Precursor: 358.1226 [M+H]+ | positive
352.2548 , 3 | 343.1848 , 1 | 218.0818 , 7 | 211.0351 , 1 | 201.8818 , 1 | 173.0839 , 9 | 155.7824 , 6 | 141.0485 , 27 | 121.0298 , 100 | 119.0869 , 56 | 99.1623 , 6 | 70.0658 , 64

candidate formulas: C9H19F4N3O7 (-1.7 ppm), C18H19N3O3S (+1.7 ppm), C14H18F2N5O2P (-3.6 ppm), C20H17F2NO3 (-6.5 ppm); 86 CHNOPSFCl formulas within 10 ppm
formula: C18H19N3O3S
fragments: 218.0818 C12H12NO3+, 173.0839 C11H11NO+, 141.0485 C6H9N2S+, 121.0298 C7H5O2+, 70.0658 C4H8N+
diagnostic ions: 70.0658 = pyrrolinium (proline/pyrrolidine immonium)
smiles: O=C(Nc1nc(C2CC2)cs1)C1CCCN1C(=O)c1ccccc1O
instrument: Bruker timsTOF Pro 2
collision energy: 40 eV
ccs: 186.1
